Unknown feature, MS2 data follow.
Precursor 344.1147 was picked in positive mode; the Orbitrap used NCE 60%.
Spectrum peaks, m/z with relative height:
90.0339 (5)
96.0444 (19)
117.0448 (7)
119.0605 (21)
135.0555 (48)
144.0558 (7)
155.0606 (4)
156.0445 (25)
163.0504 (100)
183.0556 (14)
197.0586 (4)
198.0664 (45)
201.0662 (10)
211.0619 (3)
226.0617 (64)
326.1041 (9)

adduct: [M+H]+
neutral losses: H2O (water) to 326.1041
formula: C19H13N5O2
smiles: O=C(Nc1ccc2nc(-c3ccco3)[nH]c2c1)c1cccn2ccnc12
